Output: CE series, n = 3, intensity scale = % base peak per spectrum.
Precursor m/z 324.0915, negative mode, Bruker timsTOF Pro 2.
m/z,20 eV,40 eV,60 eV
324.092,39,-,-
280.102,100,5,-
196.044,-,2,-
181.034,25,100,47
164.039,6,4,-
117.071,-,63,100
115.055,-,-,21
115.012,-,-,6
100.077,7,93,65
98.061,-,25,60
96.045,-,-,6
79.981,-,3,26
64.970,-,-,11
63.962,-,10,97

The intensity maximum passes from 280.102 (C14H18NO3S-) at low energy to 117.071 (C9H9-) at high energy.
{"adduct": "[M-H]-", "formula": "C15H19NO5S", "smiles": "O=C(O)C(NS(=O)(=O)C1CC1c1ccccc1)C1CCCO1"}
